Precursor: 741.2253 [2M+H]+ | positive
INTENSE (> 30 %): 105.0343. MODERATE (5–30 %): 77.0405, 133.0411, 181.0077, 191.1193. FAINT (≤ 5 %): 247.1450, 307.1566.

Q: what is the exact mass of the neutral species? 370.1100
Elemental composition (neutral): C18H18N4O3S
Major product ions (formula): 191.1193 C11H15N2O+; 105.0343 C7H5O+
Compound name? 1-benzoyl-4-{1H-pyrrolo[2,3-b]pyridine-3-sulfonyl}piperazine
Top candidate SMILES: O=C(c1ccccc1)N1CCN(S(=O)(=O)c2c[nH]c3ncccc23)CC1
Instrument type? Bruker timsTOF Pro 2
Which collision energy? 60 eV
CCS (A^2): 254.0
